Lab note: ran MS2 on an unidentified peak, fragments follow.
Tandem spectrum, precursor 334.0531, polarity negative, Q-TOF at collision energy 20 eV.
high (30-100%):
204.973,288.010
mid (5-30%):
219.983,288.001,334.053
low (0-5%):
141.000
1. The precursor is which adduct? [M-H]-
2. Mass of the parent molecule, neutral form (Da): 335.0594
3. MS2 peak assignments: 288.010 C11H11ClNO4S-, 219.983 C7H7ClNO3S-, 204.973 C7H6ClO3S-
4. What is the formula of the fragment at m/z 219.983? C7H7ClNO3S-
5. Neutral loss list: C2H6O (ethanol) to 288.010
6. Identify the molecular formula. C13H18ClNO5S
7. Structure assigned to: ethyl 4-(3-chloro-4-methoxybenzenesulfonamido)butanoate
8. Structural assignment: O(CC)C(=O)CCCNS(=O)(=O)c1ccc(OC)c(Cl)c1
